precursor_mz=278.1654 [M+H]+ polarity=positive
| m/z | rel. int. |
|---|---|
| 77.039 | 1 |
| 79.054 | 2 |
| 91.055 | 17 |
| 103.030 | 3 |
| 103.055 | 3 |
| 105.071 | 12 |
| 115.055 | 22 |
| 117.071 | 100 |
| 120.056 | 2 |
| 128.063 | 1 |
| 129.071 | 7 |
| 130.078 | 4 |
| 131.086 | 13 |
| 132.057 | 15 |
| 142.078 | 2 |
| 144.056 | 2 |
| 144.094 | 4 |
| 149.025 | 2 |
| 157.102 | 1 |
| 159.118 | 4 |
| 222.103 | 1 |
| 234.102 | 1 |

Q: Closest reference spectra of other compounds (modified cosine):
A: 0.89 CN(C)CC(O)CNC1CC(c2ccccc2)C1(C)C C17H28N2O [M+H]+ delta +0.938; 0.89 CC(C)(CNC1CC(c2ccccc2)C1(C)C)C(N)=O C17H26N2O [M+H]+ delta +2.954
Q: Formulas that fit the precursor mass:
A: C18H19N3 (+0.8 ppm), C10H20F5N3 (+1.4 ppm), C15H20FN3O (-3.3 ppm), C17H24ClN (-5.8 ppm), C13H25FNO2P (-9.3 ppm); 11 CHNOPSFCl formulas within 10 ppm
Q: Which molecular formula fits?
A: C18H19N3
Q: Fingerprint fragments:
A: 91.055 = benzyl/tropylium
Q: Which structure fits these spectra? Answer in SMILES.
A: CC(C)C1c2ccccc2CCN1c1cccc(C#N)n1
Q: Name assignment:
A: 6-[1-(propan-2-yl)-1,2,3,4-tetrahydroisoquinolin-2-yl]pyridine-2-carbonitrile
Q: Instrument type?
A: Bruker timsTOF Pro 2
Q: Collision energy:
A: 40 eV
Q: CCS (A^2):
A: 168.4
